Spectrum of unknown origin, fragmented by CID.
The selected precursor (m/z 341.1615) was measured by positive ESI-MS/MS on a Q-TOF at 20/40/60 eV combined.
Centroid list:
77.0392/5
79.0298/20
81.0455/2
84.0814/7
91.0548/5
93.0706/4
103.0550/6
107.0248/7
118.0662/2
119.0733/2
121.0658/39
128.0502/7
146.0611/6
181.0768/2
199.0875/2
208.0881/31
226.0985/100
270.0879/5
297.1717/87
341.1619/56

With [M+H]+ as the ion type, we get M = 341.1615 - 1.0073 = 340.1542.
50 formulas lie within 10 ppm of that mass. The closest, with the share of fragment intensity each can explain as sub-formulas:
C18H20N4O3 +2.0 ppm, 100%
C16H25N2O4P -2.9 ppm, 97%
C12H21N8O2P +5.0 ppm, 99%
C11H17FN10O2 +6.5 ppm, 100%
Parsimony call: C18H20N4O3 (+2.0 ppm, RDBE 11) beats C11H17FN10O2, which covers the fragments equally but needs more heteroatom kinds.
Peak-by-peak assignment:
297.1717 C17H21N4O+, loss of carbon dioxide (CO2)
226.0985 C13H12N3O+, loss of C5H9NO2
208.0881 C13H10N3+, loss of C5H11NO3
146.0611 C9H8NO+, loss of C9H13N3O2
128.0502 C9H6N+, loss of C9H15N3O3
107.0248 C5H3N2O+, loss of C13H18N2O2
103.0550 C8H7+, loss of C10H14N4O3
84.0814 C5H10N+, loss of C13H11N3O3
79.0298 C4H3N2+, loss of C14H18N2O3
Give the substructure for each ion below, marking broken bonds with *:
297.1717 *c1cnc(C(=O)Nc2ccc(CCN3CCCC3)cc2)cn1
226.0985 *CCc1ccc(NC(=O)c2cnc(*)cn2)cc1
146.0611 *CCc1ccc(NC(*)=O)cc1
103.0550 *CCc1ccc(*)cc1
Our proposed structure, O=C(O)c1cnc(C(=O)Nc2ccc(CCN3CCCC3)cc2)cn1, matches the formula C18H20N4O3.
